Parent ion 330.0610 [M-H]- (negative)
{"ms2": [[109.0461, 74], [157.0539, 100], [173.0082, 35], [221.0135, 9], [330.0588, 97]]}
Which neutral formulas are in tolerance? C10H14FN7OS2 (-0.8 ppm), C17H14FNO3S (+1.3 ppm), C10H15ClN7O2P (-9.2 ppm), C12H18ClF3NO2P (-10.0 ppm); 76 CHNOPSFCl formulas within 10 ppm. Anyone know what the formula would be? C17H14FNO3S. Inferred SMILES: O=S(=O)(Cc1cccc(F)c1)Cc1cc(-c2ccccc2)on1. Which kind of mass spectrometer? Bruker timsTOF Pro 2. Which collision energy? 20/40/60 eV combined. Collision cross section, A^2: 173.6.
